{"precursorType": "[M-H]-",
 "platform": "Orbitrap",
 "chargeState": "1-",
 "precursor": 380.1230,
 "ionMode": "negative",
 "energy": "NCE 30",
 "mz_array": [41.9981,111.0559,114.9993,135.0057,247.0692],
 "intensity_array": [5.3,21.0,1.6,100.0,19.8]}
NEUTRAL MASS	381.1300
FORMULA	C18H18F3N3O3
FRAGMENTS	111.0559 C5H7N2O-; 41.9981 CNO-
SMILES	Cc1ccc(NC(=O)N2CCN(C(=O)c3ccoc3C(F)(F)F)CC2)cc1
